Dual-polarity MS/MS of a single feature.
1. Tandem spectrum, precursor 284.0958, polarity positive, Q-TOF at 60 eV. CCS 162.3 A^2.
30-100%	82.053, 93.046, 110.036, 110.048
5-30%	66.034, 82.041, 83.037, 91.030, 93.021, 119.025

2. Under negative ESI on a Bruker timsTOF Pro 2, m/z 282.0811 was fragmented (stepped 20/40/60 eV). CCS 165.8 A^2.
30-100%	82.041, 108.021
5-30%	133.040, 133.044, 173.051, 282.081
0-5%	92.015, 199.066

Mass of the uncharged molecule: 283.0885 from 284.0958 as [M+H]+, 283.0884 from 282.0811 as [M-H]-.
Formula	C11H11F2N5O2
Fragments	from the [M+H]+ precursor, 82.053 C4H6N2+, 82.041 C3H4N3+, 66.034 C4H4N+
Smiles	C(F)(F)COc1cccc(NC(=O)Nc2cn[nH]c2)n1
